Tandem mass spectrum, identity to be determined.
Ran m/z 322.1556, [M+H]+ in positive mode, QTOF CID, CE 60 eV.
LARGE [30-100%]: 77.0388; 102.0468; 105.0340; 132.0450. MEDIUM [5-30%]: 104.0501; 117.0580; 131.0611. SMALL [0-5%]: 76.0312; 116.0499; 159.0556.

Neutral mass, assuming [M+H]+: 322.1556 - 1.0073 = 321.1483 Da.
Exam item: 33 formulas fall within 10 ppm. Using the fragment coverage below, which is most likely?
C16H20FN3O3 -1.7 ppm, 100%
C19H19N3O2 +1.9 ppm, 100%
C12H16FN9O +6.7 ppm, 100%
Equal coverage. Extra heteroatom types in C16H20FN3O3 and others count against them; C19H19N3O2 stands (+1.9 ppm, RDBE 12).
Given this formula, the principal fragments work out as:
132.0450 C8H6NO+, loss of C11H14N2O
131.0611 C8H7N2+, loss of C11H13NO2
117.0580 C8H7N+, loss of C11H13N2O2
105.0340 C7H5O+, loss of C12H15N3O; benzoyl
104.0501 C7H6N+, loss of C12H14N2O2
77.0388 C6H5+, loss of C13H15N3O2; phenyl
76.0312 C6H4+, loss of C13H16N3O2
Cleaved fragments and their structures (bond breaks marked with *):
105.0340 *C(=O)c1ccccc1
104.0501 *NC(*)c1ccccc1
The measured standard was N-[phenyl(5-propyl-1,2,4-oxadiazol-3-yl)methyl]benzamide (C19H19N3O2), SMILES c1(CCC)nc(C(NC(=O)c2ccccc2)c2ccccc2)no1.
